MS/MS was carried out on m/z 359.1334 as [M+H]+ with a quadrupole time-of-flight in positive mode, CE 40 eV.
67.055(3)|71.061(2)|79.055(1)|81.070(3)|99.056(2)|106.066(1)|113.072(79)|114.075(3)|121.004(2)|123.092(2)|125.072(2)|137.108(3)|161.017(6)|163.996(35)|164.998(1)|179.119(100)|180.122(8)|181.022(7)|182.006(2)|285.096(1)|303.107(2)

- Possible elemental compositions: C10H15FN10O4 (-0.1 ppm), C10H21ClF2N8S (-1.5 ppm), C15H17F3N4O3 (+2.4 ppm), C13H22N6O2S2 (+4.3 ppm), C11H24FN4O4PS (+6.0 ppm); 89 CHNOPSFCl formulas within 10 ppm
- Which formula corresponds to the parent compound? C15H17F3N4O3
- Assign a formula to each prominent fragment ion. 181.022 C5H4F3N2O2+, 163.996 C5HF3NO2+, 113.072 C5H9N2O+
- Enter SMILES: CCc1nnc(CC2CCC(NC(=O)c3ncoc3C(F)(F)F)C2)o1
